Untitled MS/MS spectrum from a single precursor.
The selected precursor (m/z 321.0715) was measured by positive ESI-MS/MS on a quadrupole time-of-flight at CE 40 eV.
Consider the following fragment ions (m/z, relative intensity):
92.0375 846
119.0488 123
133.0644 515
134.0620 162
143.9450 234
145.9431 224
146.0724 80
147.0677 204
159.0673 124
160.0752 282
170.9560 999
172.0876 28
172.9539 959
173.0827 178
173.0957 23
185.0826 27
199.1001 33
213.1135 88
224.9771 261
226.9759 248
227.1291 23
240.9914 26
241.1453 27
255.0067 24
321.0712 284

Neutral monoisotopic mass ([M+H]+): 321.0715 - 1.0073 = 320.0642 Da
The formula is C14H17BrN4 (+1.8 ppm, RDBE 8).
Fragment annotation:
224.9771 C7H6BrN4+, loss of C7H12
173.0827 C9H9N4+, loss of C5H9Br
160.0752 C8H8N4+, loss of C6H10Br
159.0673 C8H7N4+, loss of C6H11Br
147.0677 C7H7N4+, loss of C7H11Br
Conclusion: 1-{6-bromo-[1,2,4]triazolo[4,3-a]pyridin-3-yl}-4-cyclopropylpiperidine, C14H17BrN4, Brc1ccc2nnc(N3CCC(C4CC4)CC3)n2c1.
